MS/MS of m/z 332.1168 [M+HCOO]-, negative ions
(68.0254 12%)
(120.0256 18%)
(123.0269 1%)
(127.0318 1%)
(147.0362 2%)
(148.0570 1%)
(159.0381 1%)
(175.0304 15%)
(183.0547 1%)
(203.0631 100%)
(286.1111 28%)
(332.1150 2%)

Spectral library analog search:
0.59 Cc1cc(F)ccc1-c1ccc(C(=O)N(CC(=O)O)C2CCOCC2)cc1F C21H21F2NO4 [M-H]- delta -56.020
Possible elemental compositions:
C14H14FN5O (+1.2 ppm), C17H13N5 (+5.2 ppm), C15H23Cl2N (-7.5 ppm), C16H17NO4 (+9.9 ppm); 28 CHNOPSFCl formulas within 10 ppm
Q: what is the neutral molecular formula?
C14H14FN5O
Write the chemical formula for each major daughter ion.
286.1111 C14H13FN5O-; 203.0631 C11H8FN2O-; 120.0256 C7H3FN-; 68.0254 C2H2N3-
What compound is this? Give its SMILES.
N#Cc1cc(F)ccc1N1CCC(O)(Cn2ccnn2)C1
Which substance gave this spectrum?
5-fluoro-2-{3-hydroxy-3-[(1H-1,2,3-triazol-1-yl)methyl]pyrrolidin-1-yl}benzonitrile
Which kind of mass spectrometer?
Bruker timsTOF Pro 2
Which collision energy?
20/40/60 eV combined
CCS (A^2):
172.8
